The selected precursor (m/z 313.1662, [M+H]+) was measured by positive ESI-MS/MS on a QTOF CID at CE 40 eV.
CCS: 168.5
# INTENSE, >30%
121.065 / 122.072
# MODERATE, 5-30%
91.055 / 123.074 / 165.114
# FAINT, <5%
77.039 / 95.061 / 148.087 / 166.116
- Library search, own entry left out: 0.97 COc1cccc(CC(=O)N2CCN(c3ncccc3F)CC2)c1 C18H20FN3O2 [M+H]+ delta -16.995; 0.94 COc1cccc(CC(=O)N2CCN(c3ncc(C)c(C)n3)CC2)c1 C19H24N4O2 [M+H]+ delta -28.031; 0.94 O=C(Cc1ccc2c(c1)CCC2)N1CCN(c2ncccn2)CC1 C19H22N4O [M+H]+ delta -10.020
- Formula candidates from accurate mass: C8H22FN8O2P (+0.6 ppm), C17H20N4O2 (+1.0 ppm), C17H28OS2 (+2.5 ppm); 31 CHNOPSFCl formulas within 10 ppm
- MolecularFormula: C17H20N4O2
- What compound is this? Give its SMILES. N1(C(=O)Cc2cccc(OC)c2)CCN(c2ncccn2)CC1
